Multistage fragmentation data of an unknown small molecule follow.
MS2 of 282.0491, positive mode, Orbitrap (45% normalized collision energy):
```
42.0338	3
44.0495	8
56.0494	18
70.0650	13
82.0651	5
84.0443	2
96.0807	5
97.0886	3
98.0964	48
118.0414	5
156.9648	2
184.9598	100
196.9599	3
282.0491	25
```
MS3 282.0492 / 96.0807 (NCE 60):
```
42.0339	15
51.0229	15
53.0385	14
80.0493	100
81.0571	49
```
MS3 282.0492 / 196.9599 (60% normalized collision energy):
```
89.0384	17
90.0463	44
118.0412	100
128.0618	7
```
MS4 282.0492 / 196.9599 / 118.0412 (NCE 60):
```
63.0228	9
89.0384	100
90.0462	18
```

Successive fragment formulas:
C13H17BrNO+, minus C7H7BrO gives C6H10N+
C13H17BrNO+, minus C5H11N gives C8H6BrO+, minus Br gives C8H6O+
Note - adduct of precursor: [M+H]+. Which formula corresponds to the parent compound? C13H16BrNO. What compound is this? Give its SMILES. Brc1ccc2c(c1)CCC1(CCNCC1)O2.
